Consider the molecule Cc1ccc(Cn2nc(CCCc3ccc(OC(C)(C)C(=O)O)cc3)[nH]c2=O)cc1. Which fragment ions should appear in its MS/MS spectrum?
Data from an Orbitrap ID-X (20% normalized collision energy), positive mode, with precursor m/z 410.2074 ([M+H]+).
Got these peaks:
strong (>30%): 324.171 105.070
medium (5-30%): 410.208 364.202 232.108 145.101
weak (<5%): 272.139
